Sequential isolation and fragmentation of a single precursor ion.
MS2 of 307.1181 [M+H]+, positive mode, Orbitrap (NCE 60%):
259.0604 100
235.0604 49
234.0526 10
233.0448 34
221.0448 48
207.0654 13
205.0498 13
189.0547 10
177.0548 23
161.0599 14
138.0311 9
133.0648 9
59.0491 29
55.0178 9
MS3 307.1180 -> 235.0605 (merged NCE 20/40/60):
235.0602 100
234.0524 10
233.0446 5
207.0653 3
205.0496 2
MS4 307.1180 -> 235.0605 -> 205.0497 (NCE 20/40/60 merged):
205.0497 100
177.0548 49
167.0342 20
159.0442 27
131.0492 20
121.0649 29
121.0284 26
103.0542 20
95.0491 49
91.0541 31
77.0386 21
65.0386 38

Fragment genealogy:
C16H19O6+ -(C4H8O)-> C12H11O5+ -(CH2O)-> C11H9O4+
Formula: C16H18O6
Class: Benzopyrans / 1-benzopyrans
Smiles: COc1c2c(cc3oc(CO)cc(=O)c13)OC(C(C)(C)O)C2
Name: Cimifugin
